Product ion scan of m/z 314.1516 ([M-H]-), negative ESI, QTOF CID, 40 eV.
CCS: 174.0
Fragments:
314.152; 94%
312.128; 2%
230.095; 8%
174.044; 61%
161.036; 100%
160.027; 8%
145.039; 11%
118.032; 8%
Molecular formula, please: C17H21N3O3
Structure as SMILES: OCCn1c(N2CCOCC3(CC3)C2)nc2ccccc2c1=O
